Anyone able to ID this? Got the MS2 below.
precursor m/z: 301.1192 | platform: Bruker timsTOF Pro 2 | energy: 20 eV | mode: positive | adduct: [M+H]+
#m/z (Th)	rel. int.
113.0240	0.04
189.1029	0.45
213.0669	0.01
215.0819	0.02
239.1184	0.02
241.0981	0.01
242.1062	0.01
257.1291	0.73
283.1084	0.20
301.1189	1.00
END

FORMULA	C16H16N2O4
GROUPS	carboxylic acid; amide; benzene ring
SMILES	Cc1nc(-c2cccc(NC(=O)C3(C(=O)O)CC3)c2)oc1C
